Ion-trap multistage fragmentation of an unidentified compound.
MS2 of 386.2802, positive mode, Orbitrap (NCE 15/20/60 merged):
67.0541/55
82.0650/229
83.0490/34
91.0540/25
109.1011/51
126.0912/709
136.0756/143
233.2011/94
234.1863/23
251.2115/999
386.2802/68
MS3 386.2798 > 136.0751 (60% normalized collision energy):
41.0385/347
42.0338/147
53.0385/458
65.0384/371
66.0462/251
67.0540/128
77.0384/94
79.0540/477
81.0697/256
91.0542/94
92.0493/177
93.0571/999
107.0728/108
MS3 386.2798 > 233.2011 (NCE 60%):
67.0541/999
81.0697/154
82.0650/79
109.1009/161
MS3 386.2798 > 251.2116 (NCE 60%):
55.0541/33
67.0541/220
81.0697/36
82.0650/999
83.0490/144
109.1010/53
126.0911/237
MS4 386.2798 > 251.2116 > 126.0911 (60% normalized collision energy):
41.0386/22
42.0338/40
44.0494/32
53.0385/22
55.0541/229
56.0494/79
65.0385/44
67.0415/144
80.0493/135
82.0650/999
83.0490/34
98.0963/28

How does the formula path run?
C23H36N3O2+ -(C15H26N2O)-> C8H10NO+
C23H36N3O2+ -(C8H11NO2)-> C15H25N2+
C23H36N3O2+ -(C8H9NO)-> C15H27N2O+ -(C8H15N)-> C7H12NO+
Precursor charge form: [M+H]+
Determine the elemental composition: C23H35N3O2
Assigned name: N-[2-(CYCLOHEX-1-EN-1-YL)ETHYL]-2-[1-(3,4,5-TRIMETHYL-1H-PYRROLE-2-CARBONYL)PIPERIDIN-4-YL]ACETAMIDE
Give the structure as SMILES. Cc1[nH]c(C(=O)N2CCC(CC(=O)NCCC3=CCCCC3)CC2)c(C)c1C
